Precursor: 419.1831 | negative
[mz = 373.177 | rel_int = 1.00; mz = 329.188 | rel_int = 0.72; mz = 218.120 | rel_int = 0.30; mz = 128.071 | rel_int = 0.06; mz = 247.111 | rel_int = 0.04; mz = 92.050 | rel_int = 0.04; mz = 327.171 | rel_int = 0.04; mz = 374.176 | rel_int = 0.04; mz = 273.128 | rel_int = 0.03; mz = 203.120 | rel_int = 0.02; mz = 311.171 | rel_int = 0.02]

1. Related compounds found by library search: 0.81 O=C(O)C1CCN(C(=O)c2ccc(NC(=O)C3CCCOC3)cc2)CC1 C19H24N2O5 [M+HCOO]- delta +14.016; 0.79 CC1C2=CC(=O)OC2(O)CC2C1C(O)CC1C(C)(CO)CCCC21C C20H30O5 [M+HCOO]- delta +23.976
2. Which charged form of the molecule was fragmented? [M+HCOO]-
3. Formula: C20H26N2O5
4. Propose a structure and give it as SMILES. CC1CC(C(=O)Nc2ccc(C(=O)N3CCC(C(=O)O)CC3)cc2)CCO1
5. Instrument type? Bruker timsTOF Pro 2
6. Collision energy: 40 eV
7. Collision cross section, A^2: 223.7
